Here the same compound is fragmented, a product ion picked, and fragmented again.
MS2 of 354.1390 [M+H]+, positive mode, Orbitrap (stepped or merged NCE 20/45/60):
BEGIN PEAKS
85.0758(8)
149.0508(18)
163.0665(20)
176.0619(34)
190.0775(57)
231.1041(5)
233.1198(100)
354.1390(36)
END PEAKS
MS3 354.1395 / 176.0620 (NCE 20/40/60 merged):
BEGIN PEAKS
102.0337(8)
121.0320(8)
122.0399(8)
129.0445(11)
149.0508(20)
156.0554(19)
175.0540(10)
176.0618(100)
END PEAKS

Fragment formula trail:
C15H21FN5O2S+, minus C6H14N2O2S gives C9H7FN3+
Based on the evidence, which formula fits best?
C15H20FN5O2S
Resolved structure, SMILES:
CC(C)NS(=O)(=O)N1CCN(c2ncnc3c(F)cccc23)CC1
